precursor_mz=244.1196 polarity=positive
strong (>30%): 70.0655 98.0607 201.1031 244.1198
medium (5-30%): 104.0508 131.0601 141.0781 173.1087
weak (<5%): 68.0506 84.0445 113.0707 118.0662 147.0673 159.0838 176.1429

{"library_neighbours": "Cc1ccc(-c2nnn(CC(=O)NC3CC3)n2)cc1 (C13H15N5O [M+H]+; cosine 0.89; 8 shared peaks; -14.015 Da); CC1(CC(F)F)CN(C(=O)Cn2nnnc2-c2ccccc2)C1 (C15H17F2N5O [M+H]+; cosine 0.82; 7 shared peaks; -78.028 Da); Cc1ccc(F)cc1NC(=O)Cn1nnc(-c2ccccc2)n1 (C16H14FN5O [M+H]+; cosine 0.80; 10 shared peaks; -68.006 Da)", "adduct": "[M+H]+", "formula": "C12H13N5O", "precursor_ion": "C12H14N5O+", "smiles": "C(C(=O)NC1CC1)n1nnc(-c2ccccc2)n1", "instrument": "Bruker timsTOF Pro 2", "collision_energy": "20 eV", "ccs": "157.7"}
